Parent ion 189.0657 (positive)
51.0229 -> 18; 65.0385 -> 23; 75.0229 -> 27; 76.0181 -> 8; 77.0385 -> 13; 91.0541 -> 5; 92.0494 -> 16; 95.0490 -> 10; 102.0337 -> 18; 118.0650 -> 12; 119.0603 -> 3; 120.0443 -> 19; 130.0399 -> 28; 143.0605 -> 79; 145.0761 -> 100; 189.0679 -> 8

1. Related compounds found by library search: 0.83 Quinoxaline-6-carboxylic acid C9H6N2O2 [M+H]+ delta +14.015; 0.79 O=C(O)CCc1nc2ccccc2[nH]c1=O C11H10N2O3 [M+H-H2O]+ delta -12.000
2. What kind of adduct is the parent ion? [M+H]+
3. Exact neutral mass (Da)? 188.0586
4. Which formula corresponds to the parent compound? C10H8N2O2
5. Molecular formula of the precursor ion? C10H9N2O2+
6. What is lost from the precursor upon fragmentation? CO2 (carbon dioxide) to 145.0761; CH2O2 (formic acid (or H2O + CO)) to 143.0605
7. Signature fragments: 77.0385 = phenyl
8. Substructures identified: carboxylic acid, benzene ring
9. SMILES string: c1ccc2nc(C(=O)O)c(C)nc2c1
10. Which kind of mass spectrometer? Orbitrap ID-X, MSn scans merged into one pseudo-MS2
11. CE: stepped or merged NCE 20/30/40/60
